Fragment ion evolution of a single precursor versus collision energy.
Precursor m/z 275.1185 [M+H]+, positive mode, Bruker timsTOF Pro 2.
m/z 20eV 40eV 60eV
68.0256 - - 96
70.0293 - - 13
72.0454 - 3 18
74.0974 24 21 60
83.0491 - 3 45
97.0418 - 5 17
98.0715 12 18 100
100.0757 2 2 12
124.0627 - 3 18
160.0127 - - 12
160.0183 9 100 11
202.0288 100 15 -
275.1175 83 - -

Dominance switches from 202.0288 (C6H8N3O3S+) to 98.0715 (C4H8N3+) across the collision energy range.
{"fragments": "202.0288 C6H8N3O3S+, 160.0183 C4H6N3O2S+, 100.0757 C5H10NO+, 98.0715 C4H8N3+, 83.0491 C5H7O+, 74.0974 C4H12N+, 72.0454 C3H6NO+, 70.0293 C3H4NO+", "formula": "C10H18N4O3S", "smiles": "CCc1nnc(S(=O)(=O)CC(=O)N(CC)CC)[nH]1"}
